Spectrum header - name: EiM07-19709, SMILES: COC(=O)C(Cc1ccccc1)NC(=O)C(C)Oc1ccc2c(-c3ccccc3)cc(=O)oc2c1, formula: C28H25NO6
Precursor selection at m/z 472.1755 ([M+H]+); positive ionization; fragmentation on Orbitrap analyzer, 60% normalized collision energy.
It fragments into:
mz = 103.0540 relInt = 0.09 ion = C8H7+; mz = 120.0805 relInt = 1.00 ion = C8H10N+; mz = 146.0962 relInt = 0.22 ion = C10H12N+; mz = 165.0698 relInt = 0.14; mz = 209.0961 relInt = 0.09 ion = C15H13O+; mz = 237.0907 relInt = 0.13 ion = C16H13O2+; mz = 239.0700 relInt = 0.23 ion = C15H11O3+; mz = 265.0856 relInt = 0.22 ion = C17H13O3+
